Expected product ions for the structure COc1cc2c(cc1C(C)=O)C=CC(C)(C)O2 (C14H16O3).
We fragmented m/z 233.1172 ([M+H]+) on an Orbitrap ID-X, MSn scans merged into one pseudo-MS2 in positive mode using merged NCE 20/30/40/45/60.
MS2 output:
[43.0179, 22] = C2H3O+
[121.0648, 8] = C8H9O+
[145.0648, 8] = C10H9O+
[152.0621, 8] = C12H8+
[161.0597, 6] = C10H9O2+
[175.0756, 11] = C11H11O2+
[176.0834, 6] = C11H12O2+
[185.0599, 9] = C12H9O2+
[191.1068, 41] = C12H15O2+
[203.0705, 12] = C12H11O3+
[215.1070, 13] = C14H15O2+
[233.1176, 100] = C14H17O3+
